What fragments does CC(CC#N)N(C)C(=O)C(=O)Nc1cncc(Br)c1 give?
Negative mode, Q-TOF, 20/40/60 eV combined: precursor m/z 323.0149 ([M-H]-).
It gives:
78.918=0.54 Br-
151.051=0.17 C7H7N2O2-
170.956=0.93 C5H4BrN2-
184.971=0.23 C6H6BrN2-
255.972=1.00 C8H7BrN3O2-
323.015=0.03 C12H12BrN4O2-
Collision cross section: 177.7
